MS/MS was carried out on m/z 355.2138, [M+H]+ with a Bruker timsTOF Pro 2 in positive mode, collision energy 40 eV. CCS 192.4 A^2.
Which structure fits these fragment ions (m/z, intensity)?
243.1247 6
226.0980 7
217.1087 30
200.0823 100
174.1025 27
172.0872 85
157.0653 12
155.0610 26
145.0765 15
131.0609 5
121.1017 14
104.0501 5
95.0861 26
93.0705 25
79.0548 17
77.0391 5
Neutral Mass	354.2056
Precursor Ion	C20H27N4O2+
Formula	C20H26N4O2
Rdbe	10
Smiles	C1CCCC12CC(NC(=O)c1cccc(Nc3cnn(C)c3)c1)CCO2
